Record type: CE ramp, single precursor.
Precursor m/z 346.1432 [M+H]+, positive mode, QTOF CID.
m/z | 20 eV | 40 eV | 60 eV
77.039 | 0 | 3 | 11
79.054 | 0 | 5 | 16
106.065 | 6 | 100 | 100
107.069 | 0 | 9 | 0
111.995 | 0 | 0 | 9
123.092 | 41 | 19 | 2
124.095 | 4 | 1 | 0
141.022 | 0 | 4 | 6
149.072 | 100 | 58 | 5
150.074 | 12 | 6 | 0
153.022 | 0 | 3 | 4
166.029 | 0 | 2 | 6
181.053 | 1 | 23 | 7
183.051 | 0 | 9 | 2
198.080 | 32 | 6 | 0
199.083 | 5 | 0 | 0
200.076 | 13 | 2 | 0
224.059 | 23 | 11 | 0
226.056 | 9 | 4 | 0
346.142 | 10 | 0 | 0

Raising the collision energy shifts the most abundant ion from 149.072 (C8H9N2O+) to 106.065 (C7H8N+).
formula: C17H20ClN5O
smiles: Cc1cccnc1CNC(=O)NC1CCN(c2ncccc2Cl)C1
